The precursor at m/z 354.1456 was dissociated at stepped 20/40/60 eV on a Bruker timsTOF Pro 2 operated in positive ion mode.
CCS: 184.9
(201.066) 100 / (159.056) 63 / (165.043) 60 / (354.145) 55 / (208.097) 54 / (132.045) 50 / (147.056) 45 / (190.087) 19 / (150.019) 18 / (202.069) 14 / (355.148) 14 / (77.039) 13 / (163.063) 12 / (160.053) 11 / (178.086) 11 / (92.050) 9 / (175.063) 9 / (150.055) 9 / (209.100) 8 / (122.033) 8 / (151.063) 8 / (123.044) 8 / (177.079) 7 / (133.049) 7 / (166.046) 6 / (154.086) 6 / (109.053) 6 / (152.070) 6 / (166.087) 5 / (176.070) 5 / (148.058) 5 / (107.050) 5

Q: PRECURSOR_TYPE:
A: [M+H]+
Q: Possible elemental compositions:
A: C9H23ClF3N7S (+2.0 ppm), C19H19N3O4 (+2.2 ppm), C15H25ClFNO5 (-6.2 ppm), C12H24N3O7P (+8.9 ppm); 64 CHNOPSFCl formulas within 10 ppm
Q: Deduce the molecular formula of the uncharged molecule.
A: C19H19N3O4
Q: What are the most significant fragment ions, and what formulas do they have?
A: 208.097 C11H14NO3+; 201.066 C11H9N2O2+; 159.056 C9H7N2O+; 147.056 C8H7N2O+; 132.045 C8H6NO+
Q: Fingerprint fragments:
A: 77.039 = phenyl
Q: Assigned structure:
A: c1(OC)ccc(OC)c(NC(=O)CCn2ncc(=O)c3ccccc32)c1
